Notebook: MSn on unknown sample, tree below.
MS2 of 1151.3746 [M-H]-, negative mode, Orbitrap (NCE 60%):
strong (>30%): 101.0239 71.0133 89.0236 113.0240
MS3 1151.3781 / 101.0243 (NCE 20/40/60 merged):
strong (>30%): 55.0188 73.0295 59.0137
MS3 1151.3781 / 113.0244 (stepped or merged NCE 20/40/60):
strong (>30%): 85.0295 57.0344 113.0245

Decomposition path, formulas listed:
C42H71O36-, minus C38H66O33 gives C4H5O3-
C42H71O36-, minus C37H66O33 gives C5H5O3-
Composition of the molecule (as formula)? C42H72O36. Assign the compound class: Organic oxygen compounds > Organooxygen compounds. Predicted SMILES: OCC1OC(OC2(COC3(COC4(COC5(COC6(COC7(CO)OC(CO)C(O)C7O)OC(CO)C(O)C6O)OC(CO)C(O)C5O)OC(CO)C(O)C4O)OC(CO)C(O)C3O)OC(CO)C(O)C2O)C(O)C(O)C1O. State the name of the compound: 1-Kestoheptaose.
